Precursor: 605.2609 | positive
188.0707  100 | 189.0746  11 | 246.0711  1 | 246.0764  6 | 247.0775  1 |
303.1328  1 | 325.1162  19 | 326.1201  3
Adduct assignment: [2M+H]+. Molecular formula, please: C16H18N2O4. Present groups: ester; amide; lactam; benzene ring. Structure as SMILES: c1(C(=O)OCC(=O)NC2CC2)cccc(N2CCCC2=O)c1. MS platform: Bruker timsTOF Pro 2. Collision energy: 40 eV. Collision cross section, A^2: 234.8.
